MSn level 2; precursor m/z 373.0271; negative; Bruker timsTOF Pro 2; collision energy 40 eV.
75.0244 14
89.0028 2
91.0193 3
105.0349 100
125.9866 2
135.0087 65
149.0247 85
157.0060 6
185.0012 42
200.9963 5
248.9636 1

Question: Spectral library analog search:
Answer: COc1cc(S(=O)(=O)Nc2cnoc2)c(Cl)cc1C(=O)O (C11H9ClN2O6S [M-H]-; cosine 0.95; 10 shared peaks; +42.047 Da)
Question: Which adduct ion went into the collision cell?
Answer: [M-H]-
Question: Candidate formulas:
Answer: C14H15ClN2O6S (+1.2 ppm), C8H10F4N8OS2 (-3.0 ppm), C10H15ClN2O11 (-5.5 ppm), C8H19Cl2F2N4O2PS (+8.6 ppm), C9H19Cl2F2N2O5P (-8.8 ppm); 204 CHNOPSFCl formulas within 10 ppm
Question: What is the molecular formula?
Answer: C14H15ClN2O6S
Question: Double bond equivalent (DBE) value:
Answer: 8
Question: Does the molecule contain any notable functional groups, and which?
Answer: carboxylic acid, methoxy, sulfonamide, benzene ring, aryl chloride
Question: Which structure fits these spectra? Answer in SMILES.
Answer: CCc1onc(C)c1NS(=O)(=O)c1cc(OC)c(C(=O)O)cc1Cl
